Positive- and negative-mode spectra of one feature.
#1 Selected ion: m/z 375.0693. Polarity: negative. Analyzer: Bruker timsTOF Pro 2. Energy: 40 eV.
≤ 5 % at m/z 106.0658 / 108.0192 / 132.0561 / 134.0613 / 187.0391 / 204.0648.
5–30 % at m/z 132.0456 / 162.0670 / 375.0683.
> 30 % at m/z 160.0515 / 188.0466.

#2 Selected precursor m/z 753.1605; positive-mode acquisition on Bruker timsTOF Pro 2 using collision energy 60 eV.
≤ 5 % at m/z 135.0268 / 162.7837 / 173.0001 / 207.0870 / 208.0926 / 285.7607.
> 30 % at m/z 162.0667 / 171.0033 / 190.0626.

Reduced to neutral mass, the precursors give 376.0766 from 375.0693 as [M-H]-, 376.0766 from 753.1605 as [2M+H]+.
- Which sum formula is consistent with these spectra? C17H17ClN4O2S
- Main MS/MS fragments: from the [2M+H]+ precursor, 171.0033 C8H8ClS+; 162.0667 C8H8N3O+
- Output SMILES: Cc1[nH]c2ccnn2c(=O)c1CC(=O)NC1CCCc2sc(Cl)cc21
